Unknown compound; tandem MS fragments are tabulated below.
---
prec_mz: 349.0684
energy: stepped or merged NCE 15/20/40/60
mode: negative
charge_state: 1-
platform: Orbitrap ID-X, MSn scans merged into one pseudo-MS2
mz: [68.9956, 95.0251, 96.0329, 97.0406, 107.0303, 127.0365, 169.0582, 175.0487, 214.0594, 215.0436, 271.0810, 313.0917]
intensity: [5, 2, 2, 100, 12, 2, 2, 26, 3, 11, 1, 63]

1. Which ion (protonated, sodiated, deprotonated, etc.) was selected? [M+Cl]-
2. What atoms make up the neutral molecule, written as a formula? C13H13F3N4O2
3. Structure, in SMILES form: Cc1cc(NC(=O)Cn2nc(C(F)(F)F)cc2C2CC2)no1
